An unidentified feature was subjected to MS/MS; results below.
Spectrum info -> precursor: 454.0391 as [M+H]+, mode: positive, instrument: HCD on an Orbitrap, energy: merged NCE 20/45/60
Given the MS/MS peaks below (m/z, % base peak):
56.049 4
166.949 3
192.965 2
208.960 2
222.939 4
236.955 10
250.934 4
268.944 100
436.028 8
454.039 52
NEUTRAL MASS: 453.0324
PRECURSOR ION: C21H17BrN3O4+
FRAGMENTS: 436.028 C21H15BrN3O3+; 250.934 C10H4BrO3+; 222.939 C9H4BrO2+
NEUTRAL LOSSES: H2O (water) to 436.028
FORMULA: C21H16BrN3O4
RDBE: 15
GROUPS: amide; benzene ring; pyrazole; aryl bromide
SMILES: Cc1c(NC(=O)c2cc3cc(Br)ccc3oc2=O)c(=O)n(-c2ccccc2)n1C
